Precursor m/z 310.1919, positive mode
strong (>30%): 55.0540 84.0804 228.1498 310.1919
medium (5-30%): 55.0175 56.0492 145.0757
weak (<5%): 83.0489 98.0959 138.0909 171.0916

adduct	[M+H]+
candidate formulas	C11H25ClFN7 (+0.7 ppm), C19H23N3O (+1.7 ppm), C16H24FN3O2 (-2.0 ppm); 8 CHNOPSFCl formulas within 5 ppm
formula	C19H23N3O
precursor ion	C19H24N3O+
fragments	228.1498 C14H18N3+; 145.0757 C9H9N2+; 98.0959 C6H12N+; 84.0804 C5H10N+; 83.0489 C5H7O+; 56.0492 C3H6N+; 55.0540 C4H7+; 55.0175 C3H3O+
smiles	O=C(C1CCC1)N1CCC(c2cnn(-c3ccccc3)c2)CC1
name	1-CYCLOBUTANECARBONYL-4-(1-PHENYL-1H-PYRAZOL-4-YL)PIPERIDINE
instrument	Orbitrap ID-X
collision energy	merged NCE 20/30/60
